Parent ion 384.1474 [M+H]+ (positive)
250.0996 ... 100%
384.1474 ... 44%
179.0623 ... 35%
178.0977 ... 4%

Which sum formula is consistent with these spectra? C21H22ClN3O2. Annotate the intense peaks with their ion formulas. 250.0996 C14H17ClNO+, 179.0623 C11H12Cl+, 178.0977 C9H12N3O+. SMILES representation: O=C(NCCn1cc(-c2ccco2)cn1)C1(c2ccc(Cl)cc2)CCCC1. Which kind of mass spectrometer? Orbitrap ID-X. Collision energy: NCE 20.
